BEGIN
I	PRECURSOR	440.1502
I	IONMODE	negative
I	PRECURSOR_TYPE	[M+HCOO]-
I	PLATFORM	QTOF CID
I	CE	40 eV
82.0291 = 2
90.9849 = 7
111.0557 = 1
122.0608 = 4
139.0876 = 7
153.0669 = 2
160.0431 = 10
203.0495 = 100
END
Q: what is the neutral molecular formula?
C18H25N3O5S
Annotated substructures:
amide; urea; benzene ring
SMILES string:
CC(C)Oc1ccc(CNC(=O)N2CC3(C2)C(C(N)=O)CCS3(=O)=O)cc1
Which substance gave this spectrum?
5,5-dioxo-N2-{[4-(propan-2-yloxy)phenyl]methyl}-5lambda6-thia-2-azaspiro[3.4]octane-2,8-dicarboxamide
